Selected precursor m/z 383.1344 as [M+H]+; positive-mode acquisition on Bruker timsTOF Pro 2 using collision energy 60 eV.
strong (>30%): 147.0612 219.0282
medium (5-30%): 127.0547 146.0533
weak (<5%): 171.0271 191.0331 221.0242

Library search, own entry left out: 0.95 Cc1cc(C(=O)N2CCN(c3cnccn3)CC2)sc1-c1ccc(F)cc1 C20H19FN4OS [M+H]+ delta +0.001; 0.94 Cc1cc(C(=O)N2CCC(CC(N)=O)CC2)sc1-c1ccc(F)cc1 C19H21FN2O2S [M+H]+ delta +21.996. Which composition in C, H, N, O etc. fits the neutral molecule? C20H19FN4OS. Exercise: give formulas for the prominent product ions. 219.0282 C12H8FOS+; 191.0331 C11H8FS+. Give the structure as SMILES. Cc1cc(C(=O)N2CCN(c3ncccn3)CC2)sc1-c1ccc(F)cc1. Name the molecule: 2-{4-[5-(4-fluorophenyl)-4-methylthiophene-2-carbonyl]piperazin-1-yl}pyrimidine.
